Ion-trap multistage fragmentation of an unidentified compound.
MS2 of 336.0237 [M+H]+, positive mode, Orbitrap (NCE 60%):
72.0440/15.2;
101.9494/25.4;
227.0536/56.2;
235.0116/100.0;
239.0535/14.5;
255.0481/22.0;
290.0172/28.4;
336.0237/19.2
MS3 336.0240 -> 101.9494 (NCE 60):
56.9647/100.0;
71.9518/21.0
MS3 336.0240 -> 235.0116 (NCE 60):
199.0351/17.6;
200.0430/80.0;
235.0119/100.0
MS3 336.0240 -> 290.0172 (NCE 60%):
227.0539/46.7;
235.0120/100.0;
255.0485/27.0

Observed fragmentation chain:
C16H9ClF2NO3+ -(CH2O2)-> C15H7ClF2NO+
{"formula": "C16H8ClF2NO3", "smiles": "O=C(O)c1cn(-c2ccc(F)cc2)c2cc(Cl)c(F)cc2c1=O"}
